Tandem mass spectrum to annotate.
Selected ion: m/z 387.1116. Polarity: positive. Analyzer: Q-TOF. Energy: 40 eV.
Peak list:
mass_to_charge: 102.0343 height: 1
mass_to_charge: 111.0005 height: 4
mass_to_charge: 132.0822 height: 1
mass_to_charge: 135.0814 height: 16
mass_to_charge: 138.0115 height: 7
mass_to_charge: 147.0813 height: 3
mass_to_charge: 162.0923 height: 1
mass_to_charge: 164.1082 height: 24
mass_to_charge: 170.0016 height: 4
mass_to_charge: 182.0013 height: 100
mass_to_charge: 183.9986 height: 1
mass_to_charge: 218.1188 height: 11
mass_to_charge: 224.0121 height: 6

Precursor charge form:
[M+H]+
Neutral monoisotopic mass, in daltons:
386.1033
What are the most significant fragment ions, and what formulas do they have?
218.1188 C13H16NO2+; 182.0013 C8H5ClNO2+; 164.1082 C10H14NO+; 138.0115 C7H5ClN+; 135.0814 C9H11O+
What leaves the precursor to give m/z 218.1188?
C7H4ClNO2
Predicted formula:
C20H19ClN2O4
Proposed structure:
COc1ccc2c(c1)CN(C(=O)CCn1c(=O)oc3cc(Cl)ccc31)CC2
